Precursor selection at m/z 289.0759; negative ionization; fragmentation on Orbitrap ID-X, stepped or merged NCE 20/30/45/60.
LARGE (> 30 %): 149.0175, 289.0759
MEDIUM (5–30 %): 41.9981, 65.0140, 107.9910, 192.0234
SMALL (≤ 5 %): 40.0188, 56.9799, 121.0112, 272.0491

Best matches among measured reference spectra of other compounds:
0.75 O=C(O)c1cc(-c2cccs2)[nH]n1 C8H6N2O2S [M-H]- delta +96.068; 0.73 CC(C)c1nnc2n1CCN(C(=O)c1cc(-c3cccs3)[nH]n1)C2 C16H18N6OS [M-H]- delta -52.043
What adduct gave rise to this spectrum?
[M-H]-
Proposed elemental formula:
C13H14N4O2S
Parent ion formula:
C13H13N4O2S-
Substructure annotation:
amide, pyrrolidine, thiophene, pyrazole
Structure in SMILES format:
NC(=O)C1CCN(C(=O)c2cc(-c3cccs3)[nH]n2)C1
